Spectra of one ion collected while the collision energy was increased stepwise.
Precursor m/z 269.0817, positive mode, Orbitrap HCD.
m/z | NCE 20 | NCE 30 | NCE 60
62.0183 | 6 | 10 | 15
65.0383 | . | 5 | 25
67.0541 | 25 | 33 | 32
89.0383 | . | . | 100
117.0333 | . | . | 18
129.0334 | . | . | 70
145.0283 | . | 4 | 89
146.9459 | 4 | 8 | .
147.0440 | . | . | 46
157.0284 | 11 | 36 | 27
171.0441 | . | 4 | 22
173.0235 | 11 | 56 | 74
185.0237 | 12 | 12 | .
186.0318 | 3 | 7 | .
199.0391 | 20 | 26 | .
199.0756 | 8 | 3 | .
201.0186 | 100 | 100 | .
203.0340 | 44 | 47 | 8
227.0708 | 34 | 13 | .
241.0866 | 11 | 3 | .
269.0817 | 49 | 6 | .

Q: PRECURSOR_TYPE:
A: [M+H-H2O]+
Q: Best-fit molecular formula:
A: C16H14O5
Q: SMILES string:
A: CC1(C)OC1COc1c2occc2cc2ccc(=O)oc12
Q: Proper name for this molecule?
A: Heraclenin
